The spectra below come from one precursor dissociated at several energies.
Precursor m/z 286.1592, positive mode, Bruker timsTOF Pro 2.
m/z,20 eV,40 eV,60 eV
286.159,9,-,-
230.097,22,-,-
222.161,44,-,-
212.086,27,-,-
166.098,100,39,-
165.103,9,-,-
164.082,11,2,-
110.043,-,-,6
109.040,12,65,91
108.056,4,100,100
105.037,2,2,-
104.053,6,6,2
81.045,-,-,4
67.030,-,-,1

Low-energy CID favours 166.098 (C8H12N3O+), whereas high-energy CID favours 108.056 (C5H6N3+).
- How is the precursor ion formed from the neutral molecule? [M+H]+
- Formula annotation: C13H23N3O2S
- Chemical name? 1-tert-butyl-N-(1-methanesulfinylpropan-2-yl)-5-methyl-1H-pyrazole-3-carboxamide
- Structure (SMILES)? Cc1cc(C(=O)NC(C)CS(C)=O)nn1C(C)(C)C
